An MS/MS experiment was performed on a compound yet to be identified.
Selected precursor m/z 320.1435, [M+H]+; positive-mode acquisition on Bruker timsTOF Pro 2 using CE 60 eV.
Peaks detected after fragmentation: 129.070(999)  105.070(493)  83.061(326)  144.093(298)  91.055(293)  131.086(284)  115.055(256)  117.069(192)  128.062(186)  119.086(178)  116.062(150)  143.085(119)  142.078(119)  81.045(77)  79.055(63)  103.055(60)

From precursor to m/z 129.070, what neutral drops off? C6H13N3O2S. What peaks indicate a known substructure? 91.055 = benzyl/tropylium. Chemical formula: C16H21N3O2S. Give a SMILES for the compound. Cc1cccc2c1CC(C)(C)N(S(=O)(=O)c1ccnn1C)C2.
